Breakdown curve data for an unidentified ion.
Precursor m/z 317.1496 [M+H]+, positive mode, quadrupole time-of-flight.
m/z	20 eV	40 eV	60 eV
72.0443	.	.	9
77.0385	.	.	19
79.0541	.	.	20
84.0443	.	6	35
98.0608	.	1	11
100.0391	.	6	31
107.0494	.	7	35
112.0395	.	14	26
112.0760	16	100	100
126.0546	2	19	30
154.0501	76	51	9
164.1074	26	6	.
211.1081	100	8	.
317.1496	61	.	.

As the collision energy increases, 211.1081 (C10H15N2O3+) gives way to 112.0760 (C6H10NO+) as the dominant ion.
Assigned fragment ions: 211.1081 C10H15N2O3+; 164.1074 C10H14NO+; 154.0501 C7H8NO3+; 126.0546 C6H8NO2+; 112.0760 C6H10NO+; 112.0395 C5H6NO2+; 107.0494 C7H7O+; 100.0391 C4H6NO2+
From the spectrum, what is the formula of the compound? C17H20N2O4
Structure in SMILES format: CC1CN(C(=O)CCN2C(=O)CCC2=O)Cc2ccccc2O1
